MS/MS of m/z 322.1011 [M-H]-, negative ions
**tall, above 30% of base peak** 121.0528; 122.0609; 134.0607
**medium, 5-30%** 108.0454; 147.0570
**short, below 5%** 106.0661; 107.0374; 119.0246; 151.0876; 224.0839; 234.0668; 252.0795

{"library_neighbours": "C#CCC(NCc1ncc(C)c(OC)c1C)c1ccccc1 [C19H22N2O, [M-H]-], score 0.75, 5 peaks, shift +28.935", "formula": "C15H15F2N3O3", "groups": "amide, pyridine", "smiles": "Cc1c[nH]c(CNC(=O)c2ccc(OC(F)F)cn2)c(C)c1=O", "instrument": "Bruker timsTOF Pro 2", "collision_energy": "60 eV", "ccs": "181.2"}
